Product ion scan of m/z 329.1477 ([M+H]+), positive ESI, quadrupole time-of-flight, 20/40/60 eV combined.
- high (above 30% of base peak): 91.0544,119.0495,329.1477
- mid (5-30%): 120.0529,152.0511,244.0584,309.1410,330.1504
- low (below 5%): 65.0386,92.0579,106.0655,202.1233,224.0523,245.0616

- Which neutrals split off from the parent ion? FH (hydrogen fluoride) to 309.1410; C5H11N (piperidine) to 244.0584
- Predicted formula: C16H19F3N2O2
- Which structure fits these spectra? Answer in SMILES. O=C(CC(F)(F)F)NCc1cccc(C(=O)N2CCCCC2)c1
